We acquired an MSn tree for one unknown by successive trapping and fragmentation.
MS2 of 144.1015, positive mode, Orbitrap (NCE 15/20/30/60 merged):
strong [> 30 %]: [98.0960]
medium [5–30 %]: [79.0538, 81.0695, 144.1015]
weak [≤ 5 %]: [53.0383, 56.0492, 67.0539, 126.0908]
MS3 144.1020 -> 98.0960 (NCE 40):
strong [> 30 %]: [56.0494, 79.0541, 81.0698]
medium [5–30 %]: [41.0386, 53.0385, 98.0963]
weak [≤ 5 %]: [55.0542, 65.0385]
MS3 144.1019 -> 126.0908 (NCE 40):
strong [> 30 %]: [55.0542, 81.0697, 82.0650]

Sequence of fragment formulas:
C7H14NO2+ -(CH2O2)-> C6H12N+
C7H14NO2+ -(H2O)-> C7H12NO+
adduct	[M+H]+
formula	C7H13NO2
smiles	NC(C(=O)O)C1CCCC1
name	Cyclopentylglycine
